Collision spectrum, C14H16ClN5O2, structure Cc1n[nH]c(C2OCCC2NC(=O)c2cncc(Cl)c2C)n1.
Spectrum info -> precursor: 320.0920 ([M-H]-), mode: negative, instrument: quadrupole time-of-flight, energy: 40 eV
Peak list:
    96.0570 | 17 = C4H6N3-
    110.0363 | 9 = C4H4N3O-
    120.0563 | 28 = C6H6N3-
    122.0719 | 10 = C6H8N3-
    126.0110 | 16 = C6H5ClN-
    149.0836 | 4 = C7H9N4-
    150.0673 | 8 = C7H8N3O-
    163.0619 | 23 = C7H7N4O-
    167.0933 | 6 = C7H11N4O-
    175.0618 | 4 = C8H7N4O-
    193.0177 | 28 = C9H6ClN2O-
    193.0742 | 100
    205.0180 | 4 = C10H6ClN2O-
    272.0706 | 6 = C13H11ClN5-
    290.0795 | 3 = C13H13ClN5O-
    320.0918 | 7 = C14H15ClN5O2-
